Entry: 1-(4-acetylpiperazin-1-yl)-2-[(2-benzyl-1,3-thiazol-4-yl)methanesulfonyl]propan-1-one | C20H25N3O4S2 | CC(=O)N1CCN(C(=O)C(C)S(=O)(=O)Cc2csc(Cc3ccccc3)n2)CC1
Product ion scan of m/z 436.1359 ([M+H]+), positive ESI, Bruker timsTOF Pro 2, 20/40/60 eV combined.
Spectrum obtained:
70.9951: 0.095, 91.0544: 0.374 C7H7+, 113.0717: 0.025 C5H9N2O+, 118.0653: 0.026, 138.0378: 0.021, 188.0537: 1.000 C11H10NS+, 190.0561: 0.086, 216.0848: 0.113, 244.0794: 0.099, 308.0413: 0.043 C14H14NO3S2+, 372.1743: 0.026, 394.1262: 0.023 C18H24N3O3S2+, 436.1365: 0.819 C20H26N3O4S2+
